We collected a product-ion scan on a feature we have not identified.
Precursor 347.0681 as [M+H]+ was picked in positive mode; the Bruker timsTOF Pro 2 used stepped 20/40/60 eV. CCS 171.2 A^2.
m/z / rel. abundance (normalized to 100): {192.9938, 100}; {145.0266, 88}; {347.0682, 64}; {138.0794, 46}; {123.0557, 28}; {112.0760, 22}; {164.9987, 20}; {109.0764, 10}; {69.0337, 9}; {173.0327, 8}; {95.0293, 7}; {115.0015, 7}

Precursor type [M+H]+; M(neutral) = 347.0681 - 1.0073 = 346.0608 Da.
Mass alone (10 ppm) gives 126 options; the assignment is C14H13F3N2O3S, error +2.7 ppm, RDBE 8.
Reading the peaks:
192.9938 C7H4F3OS+, loss of C7H10N2O2
145.0266 C7H4F3+, loss of C7H10N2O3S
123.0557 C6H7N2O+, loss of C8H7F3O2S
109.0764 C6H9N2+, loss of C8H5F3O3S
For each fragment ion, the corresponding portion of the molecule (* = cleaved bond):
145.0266 *c1cccc(C(F)(F)F)c1
123.0557 *Nc1c(*)noc1C1CC1
Candidate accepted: Cc1noc(C2CC2)c1NS(=O)(=O)c1cccc(C(F)(F)F)c1, C14H13F3N2O3S.
